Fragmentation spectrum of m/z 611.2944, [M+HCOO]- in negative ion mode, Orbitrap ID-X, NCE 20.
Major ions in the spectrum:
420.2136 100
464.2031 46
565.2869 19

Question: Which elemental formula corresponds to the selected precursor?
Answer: C29H39N8O7-
Question: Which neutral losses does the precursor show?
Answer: CH2O2 (formic acid from the adduct) to 565.2869
Question: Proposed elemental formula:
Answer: C28H38N8O5
Question: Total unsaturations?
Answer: 14
Question: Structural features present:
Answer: amide; urea; benzene ring; morpholine; pyrazole; pyrimidine
Question: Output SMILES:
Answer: c1cc(-c2nc(N3CCOCC3)c3cnn(CCCCCCC(=O)NO)c3n2)ccc1NC(=O)N1CCOC(C)C1
Question: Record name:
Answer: HDACs/mTOR Inhibitor 1
